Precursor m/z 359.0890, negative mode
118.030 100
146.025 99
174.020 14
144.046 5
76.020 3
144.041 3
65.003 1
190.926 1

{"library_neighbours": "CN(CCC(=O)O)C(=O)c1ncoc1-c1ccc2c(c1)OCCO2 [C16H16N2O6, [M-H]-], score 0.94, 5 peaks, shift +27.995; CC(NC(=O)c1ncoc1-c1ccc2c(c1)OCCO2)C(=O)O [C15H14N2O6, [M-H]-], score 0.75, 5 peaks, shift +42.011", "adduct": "[M-H]-", "neutral_mass": "360.0958", "candidate_formulas": "C16H22FO4PS (+0.6 ppm), C11H22Cl2N4O5 (-1.2 ppm), C17H16N2O7 (+1.5 ppm); 125 CHNOPSFCl formulas within 10 ppm", "formula": "C17H16N2O7", "precursor_ion": "C17H15N2O7-", "name": "4-[5-(2,3-dihydro-1,4-benzodioxin-6-yl)-1,3-oxazole-4-carbonyl]morpholine-2-carboxylic acid", "smiles": "O=C(O)C1CN(C(=O)c2ncoc2-c2ccc3c(c2)OCCO3)CCO1", "instrument": "Bruker timsTOF Pro 2", "collision_energy": "60 eV", "ccs": "176.9"}
